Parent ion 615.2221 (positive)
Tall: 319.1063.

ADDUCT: [2M+Na]+
FORMULA: C17H16N2O3
RDBE: 11
INSTRUMENT: Bruker timsTOF Pro 2
COLLISION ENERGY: 20/40/60 eV combined
CCS: 247.3
